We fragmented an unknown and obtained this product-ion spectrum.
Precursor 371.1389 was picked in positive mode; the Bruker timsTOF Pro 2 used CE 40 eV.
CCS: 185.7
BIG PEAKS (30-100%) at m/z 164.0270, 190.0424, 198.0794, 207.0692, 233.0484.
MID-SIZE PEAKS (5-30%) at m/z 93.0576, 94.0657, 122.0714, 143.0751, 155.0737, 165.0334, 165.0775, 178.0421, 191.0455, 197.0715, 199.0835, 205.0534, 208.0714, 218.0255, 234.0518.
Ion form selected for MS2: [M+H]+. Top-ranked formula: C18H19ClN6O. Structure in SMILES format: C=CCn1cc(CNC(=O)N2CCn3c(cc4c(Cl)cccc43)C2)nn1.
